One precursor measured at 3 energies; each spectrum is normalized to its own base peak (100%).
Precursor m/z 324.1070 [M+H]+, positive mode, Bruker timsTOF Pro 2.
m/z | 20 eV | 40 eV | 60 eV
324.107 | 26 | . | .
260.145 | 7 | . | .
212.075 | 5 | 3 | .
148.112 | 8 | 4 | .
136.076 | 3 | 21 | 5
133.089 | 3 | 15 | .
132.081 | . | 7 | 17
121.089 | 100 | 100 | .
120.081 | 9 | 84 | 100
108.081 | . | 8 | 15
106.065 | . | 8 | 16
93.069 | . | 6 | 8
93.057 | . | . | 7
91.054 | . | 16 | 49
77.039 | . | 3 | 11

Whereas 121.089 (C8H11N+) is the most intense fragment under gentle conditions, 120.081 (C8H10N+) prevails under harsh ones.
1. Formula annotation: C16H18FNO3S
2. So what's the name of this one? 2-(4-fluorophenoxy)-N-methyl-N-(4-methylphenyl)ethane-1-sulfonamide
3. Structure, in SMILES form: Cc1ccc(N(C)S(=O)(=O)CCOc2ccc(F)cc2)cc1
